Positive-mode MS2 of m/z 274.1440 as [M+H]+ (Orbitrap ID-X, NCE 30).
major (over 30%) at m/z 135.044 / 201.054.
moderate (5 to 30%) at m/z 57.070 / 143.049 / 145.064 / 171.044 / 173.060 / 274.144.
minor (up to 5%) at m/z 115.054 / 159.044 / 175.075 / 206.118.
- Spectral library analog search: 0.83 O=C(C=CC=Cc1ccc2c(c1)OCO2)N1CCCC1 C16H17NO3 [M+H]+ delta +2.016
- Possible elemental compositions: C16H19NO3 (+0.8 ppm), C9H19N7OS (-1.7 ppm), C13H20FNO4 (-3.3 ppm); 9 CHNOPSFCl formulas within 5 ppm
- Formula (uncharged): C16H19NO3
- Can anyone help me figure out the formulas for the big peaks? 201.054 C12H9O3+, 171.044 C11H7O2+, 135.044 C8H7O2+
- Assign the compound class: Organoheterocyclic compounds > Benzodioxoles
- Structure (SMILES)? CC(C)CNC(=O)C=CC=Cc1ccc2c(c1)OCO2
- Proper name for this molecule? Piperlonguminine
